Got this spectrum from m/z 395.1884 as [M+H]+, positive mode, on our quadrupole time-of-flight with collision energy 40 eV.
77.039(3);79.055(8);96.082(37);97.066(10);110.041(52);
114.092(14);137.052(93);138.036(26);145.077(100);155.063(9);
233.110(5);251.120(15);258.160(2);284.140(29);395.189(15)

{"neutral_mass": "394.1805", "formula": "C22H23FN4O2", "precursor_ion": "C22H24FN4O2+", "fragments": "284.140 C16H18N3O2+, 138.036 C7H5FNO+, 137.052 C7H6FN2+, 110.041 C6H5FN+, 96.082 C6H10N+", "smiles": "C1(NC(=O)Cc2ccc(F)cn2)CC(Cn2ccnc2-c2ccccc2)CC1O"}
